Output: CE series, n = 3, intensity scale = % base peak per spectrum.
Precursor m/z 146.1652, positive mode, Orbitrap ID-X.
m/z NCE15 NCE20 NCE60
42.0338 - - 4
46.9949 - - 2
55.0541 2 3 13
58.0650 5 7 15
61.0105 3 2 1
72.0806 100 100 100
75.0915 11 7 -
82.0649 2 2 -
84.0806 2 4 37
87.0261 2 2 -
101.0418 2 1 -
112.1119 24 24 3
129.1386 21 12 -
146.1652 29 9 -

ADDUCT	[M+H]+
FORMULA	C7H19N3
NP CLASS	Alkaloids > Ornithine alkaloids
NAME	spermidine
SMILES	NCCCCNCCCN
REPORTED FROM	Vicia faba, Nicotiana tabacum and 13 more
